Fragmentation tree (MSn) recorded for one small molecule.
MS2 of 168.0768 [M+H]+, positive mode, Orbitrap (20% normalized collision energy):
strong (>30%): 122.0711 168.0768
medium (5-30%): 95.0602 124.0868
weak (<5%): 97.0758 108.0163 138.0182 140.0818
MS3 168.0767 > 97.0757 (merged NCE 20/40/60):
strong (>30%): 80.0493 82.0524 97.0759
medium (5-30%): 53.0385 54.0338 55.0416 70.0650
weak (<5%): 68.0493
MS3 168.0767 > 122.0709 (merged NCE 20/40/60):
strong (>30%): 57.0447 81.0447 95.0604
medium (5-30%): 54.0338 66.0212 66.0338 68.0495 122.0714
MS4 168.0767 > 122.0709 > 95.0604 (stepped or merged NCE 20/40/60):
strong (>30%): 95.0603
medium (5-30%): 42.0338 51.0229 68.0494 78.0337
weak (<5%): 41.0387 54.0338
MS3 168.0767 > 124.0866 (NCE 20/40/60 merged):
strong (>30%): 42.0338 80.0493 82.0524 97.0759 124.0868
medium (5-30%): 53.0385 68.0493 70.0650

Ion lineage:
C7H10N3O2+ -(CH2O2)-> C6H8N3+ -(CHN)-> C5H7N2+
C7H10N3O2+ -(CO2)-> C6H10N3+
Predicted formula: C7H9N3O2. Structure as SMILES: CNc1nc(C)cc(C(=O)O)n1.
